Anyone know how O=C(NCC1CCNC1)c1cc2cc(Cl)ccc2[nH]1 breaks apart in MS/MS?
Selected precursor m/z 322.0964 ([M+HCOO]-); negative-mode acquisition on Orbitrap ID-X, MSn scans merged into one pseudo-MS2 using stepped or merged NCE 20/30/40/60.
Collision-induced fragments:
- abundant [over 30%]: 150.0114	276.0904
- less abundant [5 to 30%]: 114.0351
